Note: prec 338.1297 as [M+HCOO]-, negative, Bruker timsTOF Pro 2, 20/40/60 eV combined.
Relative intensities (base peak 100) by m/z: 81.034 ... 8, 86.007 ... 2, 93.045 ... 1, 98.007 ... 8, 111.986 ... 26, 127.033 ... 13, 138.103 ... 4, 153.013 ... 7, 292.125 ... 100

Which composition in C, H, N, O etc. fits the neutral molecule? C13H19N5OS
How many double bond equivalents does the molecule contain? 7
Structure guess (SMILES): c1nc(C)sc1CNC(=O)Nc1cnn(C(C)(C)C)c1
